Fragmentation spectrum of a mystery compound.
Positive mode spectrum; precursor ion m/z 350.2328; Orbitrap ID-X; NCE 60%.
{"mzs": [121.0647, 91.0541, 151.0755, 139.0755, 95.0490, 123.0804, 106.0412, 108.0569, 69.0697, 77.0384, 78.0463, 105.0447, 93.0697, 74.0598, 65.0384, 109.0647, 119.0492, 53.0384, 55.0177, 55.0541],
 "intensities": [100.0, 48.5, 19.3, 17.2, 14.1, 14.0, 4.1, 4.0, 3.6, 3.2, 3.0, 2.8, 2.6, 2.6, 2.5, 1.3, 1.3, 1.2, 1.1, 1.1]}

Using [M+H]+, the arithmetic 350.2328 - 1.0073 gives 349.2255 Da for M.
We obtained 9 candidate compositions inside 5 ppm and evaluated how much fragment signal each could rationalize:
C20H31NO4 +0.6 ppm, 99%
C13H31N7O2S -1.3 ppm, 28%
C21H27N5 -3.2 ppm, 28%
C14H32N5O3P +3.6 ppm, 28%
In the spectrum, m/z 121.0647 is attributed to C8H9O+ from C20H31NO4, which C21H27N5 cannot reproduce.
Assigned: C20H31NO4; ppm error +0.6; rings + double bonds 6.
Product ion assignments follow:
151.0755 C9H11O2+, loss of C11H21NO2
139.0755 C8H11O2+, loss of C12H21NO2
121.0647 C8H9O+, loss of C12H23NO3
95.0490 C6H7O+, loss of C14H25NO3
91.0541 C7H7+, loss of C13H25NO4; benzyl/tropylium
Suggested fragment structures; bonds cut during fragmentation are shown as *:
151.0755 *Cc1cc(OC)ccc1OC
139.0755 *c1cc(OC)ccc1OC
We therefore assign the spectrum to c1cc(OC)c(CN(CCO)C(=O)CC2CCCCCC2)cc1OC, a compound of formula C20H31NO4.
